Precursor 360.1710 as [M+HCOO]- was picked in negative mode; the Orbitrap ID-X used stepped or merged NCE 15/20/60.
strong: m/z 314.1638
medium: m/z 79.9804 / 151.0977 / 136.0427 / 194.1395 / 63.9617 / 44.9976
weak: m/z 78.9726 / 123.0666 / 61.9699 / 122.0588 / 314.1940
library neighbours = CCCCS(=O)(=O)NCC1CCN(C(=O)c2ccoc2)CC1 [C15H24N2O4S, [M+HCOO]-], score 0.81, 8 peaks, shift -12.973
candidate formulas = C13H25N5O2S (-0.3 ppm), C12H27ClFN3O3 (+1.0 ppm), C11H27FN3O4P (+1.5 ppm), C21H21N3 (-2.4 ppm), C15H26ClN3O2 (+4.6 ppm); 11 CHNOPSFCl formulas within 5 ppm
formula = C13H25N5O2S
smiles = CCCCS(=O)(=O)NCCNc1cc(NCC)nc(C)n1
